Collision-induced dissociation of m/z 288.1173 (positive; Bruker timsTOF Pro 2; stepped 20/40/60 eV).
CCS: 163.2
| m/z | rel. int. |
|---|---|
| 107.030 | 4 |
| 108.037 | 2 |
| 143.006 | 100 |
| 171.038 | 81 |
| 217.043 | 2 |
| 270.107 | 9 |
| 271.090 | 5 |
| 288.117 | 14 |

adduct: [M+H]+
precursor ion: C14H20ClFNO2+
formula: C14H19ClFNO2
smiles: CC(CCO)NC(=O)C(C)(C)c1ccc(Cl)cc1F
